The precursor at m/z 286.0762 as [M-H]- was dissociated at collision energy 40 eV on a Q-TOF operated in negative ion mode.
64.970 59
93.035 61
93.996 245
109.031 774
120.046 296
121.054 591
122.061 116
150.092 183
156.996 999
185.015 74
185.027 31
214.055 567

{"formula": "C12H17NO5S", "fragments": "214.055 C9H12NO3S-, 156.996 C6H5O3S-, 93.996 CH4NO2S-", "smiles": "CCOc1cccc(S(=O)(=O)N(C)CCC(=O)O)c1"}
